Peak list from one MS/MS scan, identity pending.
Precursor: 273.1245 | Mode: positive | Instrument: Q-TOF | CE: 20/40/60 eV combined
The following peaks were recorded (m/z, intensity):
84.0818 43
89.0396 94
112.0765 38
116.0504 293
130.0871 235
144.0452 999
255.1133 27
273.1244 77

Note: [M+H]+ assumed; M = 273.1245 - 1.0073 = 272.1172 Da.
Formula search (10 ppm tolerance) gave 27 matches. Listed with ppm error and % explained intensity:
C7H18ClFN6O2 +3.1 ppm, 75%
C15H16N2O3 +4.2 ppm, 100%
C7H20N4O5S +6.6 ppm, 75%
C8H13FN8O2 +9.8 ppm, 100%
Result: C15H16N2O3 (+4.2 ppm, RDBE 9). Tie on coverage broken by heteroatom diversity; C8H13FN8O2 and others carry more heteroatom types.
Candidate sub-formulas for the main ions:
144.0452 C9H6NO+, loss of C6H11NO2
130.0871 C6H12NO2+, loss of C9H5NO
116.0504 C8H6N+, loss of C7H11NO3
112.0765 C6H10NO+, loss of C9H7NO2
84.0818 C5H10N+, loss of C10H7NO3; tetrahydropyridinium (piperidine type)
Record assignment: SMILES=O=C(O)C1CCCN(C(=O)c2c[nH]c3ccccc23)C1; formula=C15H16N2O3
Isomers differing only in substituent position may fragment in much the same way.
